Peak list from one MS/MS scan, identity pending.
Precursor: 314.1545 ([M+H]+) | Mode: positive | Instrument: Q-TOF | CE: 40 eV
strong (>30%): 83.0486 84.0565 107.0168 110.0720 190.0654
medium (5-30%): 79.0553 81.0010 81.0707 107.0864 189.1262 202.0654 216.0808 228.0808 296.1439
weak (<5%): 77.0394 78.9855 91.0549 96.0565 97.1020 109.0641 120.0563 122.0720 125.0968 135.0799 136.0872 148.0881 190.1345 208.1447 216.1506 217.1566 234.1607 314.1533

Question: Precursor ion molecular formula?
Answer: C14H24N3O3S+
Question: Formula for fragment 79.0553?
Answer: C6H7+
Question: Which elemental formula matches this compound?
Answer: C14H23N3O3S
Question: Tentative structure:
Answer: CS(=O)(=O)CCn1ccc(NC(=O)CCC2CCCC2)n1
Question: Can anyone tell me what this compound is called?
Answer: 3-cyclopentyl-N-[1-(2-methanesulfonylethyl)-1H-pyrazol-3-yl]propanamide
